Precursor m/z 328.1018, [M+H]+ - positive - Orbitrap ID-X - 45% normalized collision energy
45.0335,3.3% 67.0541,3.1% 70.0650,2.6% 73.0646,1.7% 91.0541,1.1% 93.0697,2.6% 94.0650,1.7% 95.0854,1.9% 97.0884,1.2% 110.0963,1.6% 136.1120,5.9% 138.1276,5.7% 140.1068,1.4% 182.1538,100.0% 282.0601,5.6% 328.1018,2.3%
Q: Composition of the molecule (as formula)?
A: C14H22BrN3O
Q: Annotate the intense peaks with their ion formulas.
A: 182.1538 C11H20NO+; 138.1276 C9H16N+; 136.1120 C9H14N+
Q: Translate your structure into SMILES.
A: C1C2CCC(CC1n1cc(Br)cn1)N2CCOCC
